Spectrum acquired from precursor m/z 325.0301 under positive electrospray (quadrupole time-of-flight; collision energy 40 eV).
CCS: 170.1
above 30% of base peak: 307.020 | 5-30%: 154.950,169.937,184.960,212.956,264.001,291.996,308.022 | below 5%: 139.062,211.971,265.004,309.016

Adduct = [M+H]+
Neutral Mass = 324.0222
Precursor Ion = C12H14BrN4O2+
Fragments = 307.020 C12H12BrN4O+, 291.996 C11H9BrN4O+, 212.956 C8H6BrO2+, 184.960 C7H6BrO+, 154.950 C6H4Br+
Neutral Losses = H2O (water) to 307.020
Formula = C12H13BrN4O2
Rdbe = 8
Groups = amide; methoxy; benzene ring; aryl bromide
Smiles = COc1cc(Br)cc(C(=O)Nc2nc(C)n(C)n2)c1
